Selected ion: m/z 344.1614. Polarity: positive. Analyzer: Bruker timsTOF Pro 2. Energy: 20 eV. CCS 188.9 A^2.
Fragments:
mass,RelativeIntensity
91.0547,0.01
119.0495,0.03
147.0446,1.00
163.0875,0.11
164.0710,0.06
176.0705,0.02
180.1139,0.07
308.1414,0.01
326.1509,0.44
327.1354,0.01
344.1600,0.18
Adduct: [M+H]+
Neutral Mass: 343.1532
Precursor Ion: C18H22N3O4+
Formula: C18H21N3O4
Smiles: c1(C)noc(C2CC(O)C(CNC(=O)c3ccc4c(c3)COC4)C2)n1
